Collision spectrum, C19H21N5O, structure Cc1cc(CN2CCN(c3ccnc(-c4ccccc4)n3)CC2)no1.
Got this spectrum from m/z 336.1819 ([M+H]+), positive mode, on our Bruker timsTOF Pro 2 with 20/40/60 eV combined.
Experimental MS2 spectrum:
81.0445 (42), 106.0660 (23), 118.0654 (12), 130.0672 (11), 158.0841 (10), 159.0922 (15), 170.0742 (8), 174.1043 (15), 186.1030 (100), 196.0886 (16), 200.0818 (7), 226.1340 (7), 242.1653 (66), 282.1329 (21)
